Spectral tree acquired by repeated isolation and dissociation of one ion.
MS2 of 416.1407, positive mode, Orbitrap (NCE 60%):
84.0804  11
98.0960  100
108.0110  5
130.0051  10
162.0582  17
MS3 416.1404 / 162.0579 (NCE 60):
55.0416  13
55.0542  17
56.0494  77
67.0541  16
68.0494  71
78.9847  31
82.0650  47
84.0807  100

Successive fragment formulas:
C18H27ClN3O4S+, minus C12H15ClN2O2 gives C6H12NO2S+
1. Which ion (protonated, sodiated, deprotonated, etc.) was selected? [M+H]+
2. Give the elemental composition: C18H26ClN3O4S
3. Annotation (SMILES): CS(=O)(=O)N1CCC(C(=O)N2CCC(COc3ccncc3Cl)CC2)CC1
